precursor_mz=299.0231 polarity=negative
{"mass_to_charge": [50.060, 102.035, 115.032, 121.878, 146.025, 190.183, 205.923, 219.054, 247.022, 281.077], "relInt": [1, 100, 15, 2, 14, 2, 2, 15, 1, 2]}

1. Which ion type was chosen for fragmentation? [M-H]-
2. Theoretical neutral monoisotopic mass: 300.0302
3. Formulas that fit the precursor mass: C15H9ClN2O3 (+0.7 ppm), C16H4F4N2 (-2.3 ppm), C12H10ClFN2O4 (-3.1 ppm), C9H11ClF2N2O5 (-6.9 ppm); 70 CHNOPSFCl formulas within 10 ppm
4. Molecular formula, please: C15H9ClN2O3
5. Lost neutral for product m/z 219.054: CHClO2
6. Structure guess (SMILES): O=C(O)c1ccccc1-c1nnc(-c2ccccc2Cl)o1
7. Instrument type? Bruker timsTOF Pro 2
8. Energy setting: 60 eV
9. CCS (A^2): 228.9
